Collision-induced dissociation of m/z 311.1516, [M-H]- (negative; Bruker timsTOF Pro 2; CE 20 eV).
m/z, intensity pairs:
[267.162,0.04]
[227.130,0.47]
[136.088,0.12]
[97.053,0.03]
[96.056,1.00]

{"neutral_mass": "312.1586", "precursor_ion": "C17H19N4O2-", "fragments": "267.162 C16H19N4-; 227.130 C13H15N4-; 136.088 C7H10N3-; 96.056 C4H6N3-", "neutral_losses": "CO2 (carbon dioxide) to 267.162", "formula": "C17H20N4O2", "rdbe": "10", "groups": "carboxylic acid, tertiary amine, benzene ring", "smiles": "Cc1nnc(CN2Cc3ccccc3C(C(=O)O)C2)n1C1CC1"}
